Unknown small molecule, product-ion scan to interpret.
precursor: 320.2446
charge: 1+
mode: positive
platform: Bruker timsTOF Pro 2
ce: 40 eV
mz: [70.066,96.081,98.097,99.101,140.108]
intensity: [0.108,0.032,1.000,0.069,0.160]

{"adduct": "[M+H]+", "formula": "C17H29N5O", "groups": "amide, tertiary amine, piperidine, pyrazole", "smiles": "CC1CC(C(=O)Nc2ccn(C3CCN(C)CC3)n2)CCN1C"}
